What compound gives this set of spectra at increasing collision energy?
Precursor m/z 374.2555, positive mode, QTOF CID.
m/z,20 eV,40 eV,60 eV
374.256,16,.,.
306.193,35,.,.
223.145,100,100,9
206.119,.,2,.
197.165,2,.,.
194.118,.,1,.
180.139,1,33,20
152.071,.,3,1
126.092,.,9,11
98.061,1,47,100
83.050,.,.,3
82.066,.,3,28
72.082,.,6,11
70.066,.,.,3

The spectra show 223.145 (C12H19N2O2+) as the strongest signal at low energy, with 98.061 (C5H8NO+) taking its place at high energy.
adduct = [M+H]+
fragments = 306.193 C15H24N5O2+; 223.145 C12H19N2O2+; 180.139 C11H18NO+; 126.092 C7H12NO+; 98.061 C5H8NO+; 82.066 C5H8N+; 72.082 C4H10N+
formula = C20H31N5O2
name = N-[1-(1-cyclopropylethyl)-1H-pyrazol-4-yl]-4-[2-oxo-2-(pyrrolidin-1-yl)ethyl]piperidine-1-carboxamide
smiles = CC(C1CC1)n1cc(NC(=O)N2CCC(CC(=O)N3CCCC3)CC2)cn1
